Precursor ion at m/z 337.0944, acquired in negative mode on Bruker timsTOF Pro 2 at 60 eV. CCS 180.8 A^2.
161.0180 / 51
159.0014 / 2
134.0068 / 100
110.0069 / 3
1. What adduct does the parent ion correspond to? [M-H]-
2. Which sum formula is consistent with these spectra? C15H16F2N4OS
3. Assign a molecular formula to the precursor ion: C15H15F2N4OS-
4. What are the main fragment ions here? 161.0180 C8H5N2S-
5. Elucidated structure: O=C(NCc1nc(-c2ccncc2)cs1)N1CCCC1C(F)F
